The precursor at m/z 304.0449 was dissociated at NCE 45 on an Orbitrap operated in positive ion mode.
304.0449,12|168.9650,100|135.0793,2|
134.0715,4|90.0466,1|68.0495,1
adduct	[M+H]+
formula	C14H14BrN3
fragments	168.9650 C7H6Br+, 134.0715 C7H8N3+
smiles	Brc1cccc(CNc2ccnc(C3CC3)n2)c1
